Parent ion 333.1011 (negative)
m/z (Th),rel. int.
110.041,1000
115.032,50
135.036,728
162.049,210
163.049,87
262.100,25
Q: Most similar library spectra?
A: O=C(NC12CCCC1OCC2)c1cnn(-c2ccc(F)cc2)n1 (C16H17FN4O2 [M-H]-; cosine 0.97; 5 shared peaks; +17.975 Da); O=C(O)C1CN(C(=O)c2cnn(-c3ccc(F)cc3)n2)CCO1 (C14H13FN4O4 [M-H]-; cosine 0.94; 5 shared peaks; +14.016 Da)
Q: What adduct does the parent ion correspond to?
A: [M-H]-
Q: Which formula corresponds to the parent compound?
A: C15H15FN4O4
Q: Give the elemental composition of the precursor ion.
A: C15H14FN4O4-
Q: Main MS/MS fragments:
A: 162.049 C8H5FN3-
Q: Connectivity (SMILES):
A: O=C(O)CC1COCCN1C(=O)c1cnn(-c2ccc(F)cc2)n1
Q: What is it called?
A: 2-{4-[2-(4-fluorophenyl)-2H-1,2,3-triazole-4-carbonyl]morpholin-3-yl}acetic acid
Q: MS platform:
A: Bruker timsTOF Pro 2
Q: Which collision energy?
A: 40 eV
Q: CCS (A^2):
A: 184.4
